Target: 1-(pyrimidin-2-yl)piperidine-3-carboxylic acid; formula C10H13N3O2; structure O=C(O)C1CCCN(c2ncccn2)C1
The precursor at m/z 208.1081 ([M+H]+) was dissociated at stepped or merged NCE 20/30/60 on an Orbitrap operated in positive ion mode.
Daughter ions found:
{"MZ": [162.1025,208.1080,190.0974,134.0712,108.0555,97.0395,122.0711,67.0540,96.0554,55.0540,106.0398,81.0445], "relInt": [100,69,49,41,20,12,11,4,4,3,3,2], "assignment": ["C9H12N3+","C10H14N3O2+","C10H12N3O+","C7H8N3+","C5H6N3+","","C6H8N3+","C5H7+","C4H6N3+","C4H7+","C5H4N3+","C4H5N2+"]}
